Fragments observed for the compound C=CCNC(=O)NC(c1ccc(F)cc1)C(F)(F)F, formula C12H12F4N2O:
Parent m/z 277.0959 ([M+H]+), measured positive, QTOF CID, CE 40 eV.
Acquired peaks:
98.022=7[C2H3F3N+] 124.056=4 127.036=100 174.054=7 177.033=50[C8H5F4+]
